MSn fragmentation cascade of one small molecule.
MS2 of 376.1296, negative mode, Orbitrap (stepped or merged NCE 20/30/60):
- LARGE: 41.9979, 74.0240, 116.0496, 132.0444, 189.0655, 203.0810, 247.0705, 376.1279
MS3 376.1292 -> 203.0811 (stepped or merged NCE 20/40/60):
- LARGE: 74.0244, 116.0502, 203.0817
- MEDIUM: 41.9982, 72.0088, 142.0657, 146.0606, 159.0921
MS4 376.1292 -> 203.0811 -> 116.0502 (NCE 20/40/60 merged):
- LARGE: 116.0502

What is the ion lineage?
C21H18N3O4- -(C10H7NO2)-> C11H11N2O2- -(C3H5NO2)-> C8H6N-
Adduct: [M-H]-
Formula: C21H19N3O4
Class: Carboxylic acids and derivatives / Amino acids, peptides, and analogues
Smiles: [nH]1cc(CC(NC(=O)CN2Cc3ccccc3C2=O)C(=O)O)c2ccccc12
